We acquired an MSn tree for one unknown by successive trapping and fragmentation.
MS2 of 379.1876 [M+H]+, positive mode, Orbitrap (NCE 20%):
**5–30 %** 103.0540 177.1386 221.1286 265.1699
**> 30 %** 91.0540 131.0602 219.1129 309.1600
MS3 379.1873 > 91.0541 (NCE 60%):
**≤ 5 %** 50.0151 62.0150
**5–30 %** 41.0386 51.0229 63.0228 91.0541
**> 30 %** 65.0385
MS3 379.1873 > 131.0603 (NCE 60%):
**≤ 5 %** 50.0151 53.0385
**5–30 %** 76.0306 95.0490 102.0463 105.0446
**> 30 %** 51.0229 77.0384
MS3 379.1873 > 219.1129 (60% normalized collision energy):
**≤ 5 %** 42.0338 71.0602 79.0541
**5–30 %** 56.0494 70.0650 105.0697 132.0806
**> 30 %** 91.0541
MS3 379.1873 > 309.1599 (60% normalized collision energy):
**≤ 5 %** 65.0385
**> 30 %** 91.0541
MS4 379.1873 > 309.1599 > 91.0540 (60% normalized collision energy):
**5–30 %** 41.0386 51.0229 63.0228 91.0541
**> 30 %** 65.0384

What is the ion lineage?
C20H23N6O2+ -(C13H16N6O2)-> C7H7+
C20H23N6O2+ -(C8H8N4)-> C12H15N2O2+
C20H23N6O2+ -(CH2N4)-> C19H21N2O2+ -(C12H14N2O2)-> C7H7+
What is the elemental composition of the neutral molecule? C20H22N6O2
Annotated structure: O=C(OCc1ccccc1)N1CCN(C(c2ccccc2)c2nn[nH]n2)CC1
Known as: Benzyl 4-(phenyl(1H-tetrazol-5-yl)methyl)piperazine-1-carboxylate
